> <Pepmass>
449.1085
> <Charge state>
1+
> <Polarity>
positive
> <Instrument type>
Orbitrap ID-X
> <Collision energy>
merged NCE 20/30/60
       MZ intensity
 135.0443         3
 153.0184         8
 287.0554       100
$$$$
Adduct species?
[M+H]+
Formula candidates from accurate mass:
C13H22ClFN4O10 (+0.8 ppm), C21H20O11 (+1.5 ppm), C11H17F5N10S2 (+2.9 ppm); 176 CHNOPSFCl formulas within 5 ppm
Neutral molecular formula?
C21H20O11
Neutral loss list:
C6H10O5 (an anhydrohexose) to 287.0554
Diagnostic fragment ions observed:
153.0184 = flavonoid A-ring RDA ion (1,3A+)
Biosynthetic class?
Shikimates and Phenylpropanoids / Flavonoids
Predicted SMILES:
o1c(-c2ccc(O)c(O)c2)cc(=O)c2c(O)cc(OC3OC(CO)C(O)C(O)C3O)cc12
Can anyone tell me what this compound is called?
Cynaroside
Where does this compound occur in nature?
Cynara cardunculus, Olea europaea, Daucus carota, Sedum sarmentosum and others
